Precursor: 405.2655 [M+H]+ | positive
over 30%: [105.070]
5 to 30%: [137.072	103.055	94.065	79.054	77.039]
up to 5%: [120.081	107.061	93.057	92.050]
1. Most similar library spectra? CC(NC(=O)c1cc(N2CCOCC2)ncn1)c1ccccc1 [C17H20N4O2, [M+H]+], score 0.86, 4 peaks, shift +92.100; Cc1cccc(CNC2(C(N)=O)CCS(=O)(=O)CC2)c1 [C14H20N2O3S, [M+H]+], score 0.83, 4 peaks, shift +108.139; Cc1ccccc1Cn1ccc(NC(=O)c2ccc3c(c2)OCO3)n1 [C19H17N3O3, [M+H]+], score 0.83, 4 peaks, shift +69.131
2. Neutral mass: 404.2576
3. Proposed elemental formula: C25H32N4O
4. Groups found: amide; benzene ring; pyridine; pyrazole
5. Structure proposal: Cc1ccccc1CN(Cc1cccnc1)C(=O)c1cc(C(C)C)n(C(C)(C)C)n1
6. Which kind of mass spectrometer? Bruker timsTOF Pro 2
7. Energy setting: 60 eV
8. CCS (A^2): 207.2
